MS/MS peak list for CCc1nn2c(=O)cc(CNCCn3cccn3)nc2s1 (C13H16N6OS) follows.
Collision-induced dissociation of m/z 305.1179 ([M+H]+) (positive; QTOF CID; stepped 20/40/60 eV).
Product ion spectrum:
83.990 (155), 123.056 (136), 124.063 (90), 166.044 (367), 194.039 (161), 237.081 (999), 239.077 (66), 305.118 (325)
